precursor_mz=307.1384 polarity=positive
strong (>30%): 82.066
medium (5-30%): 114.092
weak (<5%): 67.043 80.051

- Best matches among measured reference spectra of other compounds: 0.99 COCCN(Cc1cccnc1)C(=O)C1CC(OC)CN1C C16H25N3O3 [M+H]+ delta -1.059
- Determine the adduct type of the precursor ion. [M+H]+
- What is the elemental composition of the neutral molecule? C12H17F3N4O2
- Library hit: (2S,4S)-4-methoxy-1-methyl-N-[1-(2,2,2-trifluoroethyl)-1H-pyrazol-3-yl]pyrrolidine-2-carboxamide
- Which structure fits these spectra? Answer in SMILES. COC1CC(C(=O)Nc2ccn(CC(F)(F)F)n2)N(C)C1
- Instrument: Bruker timsTOF Pro 2
- CE: 60 eV
- Collision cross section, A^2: 162.3
